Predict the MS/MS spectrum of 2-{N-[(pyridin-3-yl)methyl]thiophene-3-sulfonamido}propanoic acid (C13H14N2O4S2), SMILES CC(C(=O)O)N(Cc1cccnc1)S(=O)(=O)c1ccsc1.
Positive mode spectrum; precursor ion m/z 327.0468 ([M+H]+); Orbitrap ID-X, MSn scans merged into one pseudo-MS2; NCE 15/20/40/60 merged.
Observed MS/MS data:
Ion m/z = 327.0466, 135.0913, 94.0647, 93.0570, 92.0491, 120.0678, 118.0647, 65.0384, 107.0600, 108.0804, 133.0757, 82.0647
rel. int. = 100, 74, 39, 38, 14, 13, 9, 3, 3, 3, 3, 2
